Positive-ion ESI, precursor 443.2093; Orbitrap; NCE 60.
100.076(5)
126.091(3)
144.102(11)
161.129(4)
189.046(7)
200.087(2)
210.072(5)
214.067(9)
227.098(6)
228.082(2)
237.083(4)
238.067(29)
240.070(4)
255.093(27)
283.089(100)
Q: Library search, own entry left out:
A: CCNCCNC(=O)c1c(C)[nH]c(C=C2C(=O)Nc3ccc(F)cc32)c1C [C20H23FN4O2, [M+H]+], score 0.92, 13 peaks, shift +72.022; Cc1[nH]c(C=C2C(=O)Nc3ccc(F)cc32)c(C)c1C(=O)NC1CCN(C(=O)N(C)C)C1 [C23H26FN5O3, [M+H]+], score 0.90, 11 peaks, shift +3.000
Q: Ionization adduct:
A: [M+H]+
Q: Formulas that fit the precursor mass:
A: C23H27FN4O4 (+0.9 ppm), C13H25F3N10O4 (+1.8 ppm), C24H23FN8 (-2.1 ppm); 80 CHNOPSFCl formulas within 5 ppm
Q: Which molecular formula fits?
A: C23H27FN4O4
Q: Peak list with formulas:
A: 283.089 C16H12FN2O2+, 255.093 C15H12FN2O+, 238.067 C15H9FNO+, 227.098 C14H12FN2+, 144.102 C7H14NO2+
Q: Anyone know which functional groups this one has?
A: amide; lactam; alcohol; tertiary amine; benzene ring; morpholine; aryl fluoride
Q: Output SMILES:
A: C(=C1C(=O)Nc2ccc(F)cc21)c1[nH]c(C)c(C(=O)NCC(O)CN2CCOCC2)c1C
